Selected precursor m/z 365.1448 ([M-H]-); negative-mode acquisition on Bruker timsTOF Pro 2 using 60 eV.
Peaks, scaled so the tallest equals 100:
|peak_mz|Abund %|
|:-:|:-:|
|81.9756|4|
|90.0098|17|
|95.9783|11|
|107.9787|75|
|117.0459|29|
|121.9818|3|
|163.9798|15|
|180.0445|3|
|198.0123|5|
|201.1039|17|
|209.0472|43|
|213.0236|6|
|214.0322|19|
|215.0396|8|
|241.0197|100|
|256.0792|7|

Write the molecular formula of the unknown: C20H22N4OS. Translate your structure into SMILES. CSc1nn(-c2ccccc2)c(NC(=O)CC2CC3CCC2C3)c1C#N. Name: 2-{bicyclo[2.2.1]heptan-2-yl}-N-[4-cyano-3-(methylsulfanyl)-1-phenyl-1H-pyrazol-5-yl]acetamide.
